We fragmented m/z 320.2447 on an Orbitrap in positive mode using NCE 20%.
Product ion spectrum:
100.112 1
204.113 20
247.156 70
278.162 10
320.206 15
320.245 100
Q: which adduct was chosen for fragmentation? [M+H]+
Determine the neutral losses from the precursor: C4H11N (diethylamine) to 247.156
Assigned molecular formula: C17H29N5O
Which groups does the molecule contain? amide; tertiary amine; pyridine; piperazine
Tentative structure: c1(C(=O)NCCN(CC)CC)ccc(N2CCN(C)CC2)nc1
